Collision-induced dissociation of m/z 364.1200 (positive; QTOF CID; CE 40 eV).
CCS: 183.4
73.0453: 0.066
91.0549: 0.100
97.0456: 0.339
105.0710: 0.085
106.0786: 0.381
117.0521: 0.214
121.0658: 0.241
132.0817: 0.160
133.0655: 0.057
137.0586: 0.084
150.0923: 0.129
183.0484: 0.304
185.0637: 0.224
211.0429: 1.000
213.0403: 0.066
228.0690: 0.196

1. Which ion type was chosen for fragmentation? [M+H]+
2. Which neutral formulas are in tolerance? C12H22N5O4PS (-0.8 ppm), C16H20F3NO3S (+3.1 ppm), C22H18FNOS (+9.4 ppm), C12H23F2NO7S (-9.9 ppm); 96 CHNOPSFCl formulas within 10 ppm
3. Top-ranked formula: C16H20F3NO3S
4. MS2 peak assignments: 228.0690 C10H14NO3S+; 211.0429 C10H11O3S+; 117.0521 C6H7F2+
5. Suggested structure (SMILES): C(=O)(NC(C)(C1CC1)C(F)(F)F)c1cc(S(C)(=O)=O)cc(C)c1C
